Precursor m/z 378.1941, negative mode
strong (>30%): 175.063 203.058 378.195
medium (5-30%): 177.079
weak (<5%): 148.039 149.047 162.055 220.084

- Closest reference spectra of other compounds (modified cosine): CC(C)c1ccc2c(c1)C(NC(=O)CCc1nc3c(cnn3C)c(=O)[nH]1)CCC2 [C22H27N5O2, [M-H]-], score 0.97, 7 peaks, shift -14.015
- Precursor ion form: [M-H]-
- Possible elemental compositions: C13H27ClFN9O (+0.7 ppm), C21H25N5O2 (+1.5 ppm), C17H30FNO7 (+2.0 ppm), C13H30ClN9S (-5.2 ppm); 43 CHNOPSFCl formulas within 10 ppm
- Identify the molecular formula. C21H25N5O2
- Candidate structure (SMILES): c1(=O)[nH]c(CCC(=O)NC2CCC(C)(C)c3ccccc32)nc2c1cnn2C
- Which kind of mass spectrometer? Bruker timsTOF Pro 2
- CE: 40 eV
- CCS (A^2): 193.7
